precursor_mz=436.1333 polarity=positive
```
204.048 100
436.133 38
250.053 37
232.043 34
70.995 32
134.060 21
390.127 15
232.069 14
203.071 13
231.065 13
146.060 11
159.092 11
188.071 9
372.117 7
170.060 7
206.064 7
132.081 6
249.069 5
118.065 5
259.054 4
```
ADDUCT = [M+H]+
FORMULA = C23H21N3O4S
FRAGMENTS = 390.127 C22H20N3O2S+; 232.043 C12H10NO2S+; 204.048 C11H10NOS+; 188.071 C11H10NO2+; 159.092 C10H11N2+
CLASS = Organic acids and derivatives > Carboxylic acids and derivatives
SMILES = COc1ccccc1-c1nc(CC(=O)NC(Cc2c[nH]c3ccccc23)C(=O)O)cs1
INSTRUMENT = Orbitrap ID-X
COLLISION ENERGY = merged NCE 20/30/60
